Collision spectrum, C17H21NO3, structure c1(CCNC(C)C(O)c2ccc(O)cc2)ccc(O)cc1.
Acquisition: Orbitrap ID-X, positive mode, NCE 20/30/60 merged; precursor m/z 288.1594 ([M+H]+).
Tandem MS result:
- 77.038   0.02 <C6H5+>
- 91.054   0.19 <C7H7+>
- 93.070   0.27 <C7H9+>
- 95.049   0.14 <C6H7O+>
- 103.054   0.26 <C8H7+>
- 105.070   0.13 <C8H9+>
- 121.065   1.00 <C8H9O+>
- 133.065   0.11 <C9H9O+>
- 150.091   0.61 <C9H12NO+>
- 270.149   0.67 <C17H20NO2+>
- 288.160   0.10 <C17H22NO3+>
